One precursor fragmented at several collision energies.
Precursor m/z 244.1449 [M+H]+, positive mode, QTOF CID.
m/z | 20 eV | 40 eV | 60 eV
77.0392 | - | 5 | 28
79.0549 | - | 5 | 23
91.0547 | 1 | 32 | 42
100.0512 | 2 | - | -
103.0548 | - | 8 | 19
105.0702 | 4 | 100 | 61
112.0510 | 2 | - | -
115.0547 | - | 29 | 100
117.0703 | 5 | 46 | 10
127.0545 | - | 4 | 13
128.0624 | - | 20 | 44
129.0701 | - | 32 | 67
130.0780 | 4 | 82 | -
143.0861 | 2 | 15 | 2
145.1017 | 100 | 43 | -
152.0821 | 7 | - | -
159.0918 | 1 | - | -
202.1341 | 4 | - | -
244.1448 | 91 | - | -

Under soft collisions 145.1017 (C11H13+) leads; under hard collisions 115.0547 (C9H7+) leads.
1. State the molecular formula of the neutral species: C14H17N3O
2. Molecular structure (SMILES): Cc1nnc(N2CCCC2c2ccccc2C)o1
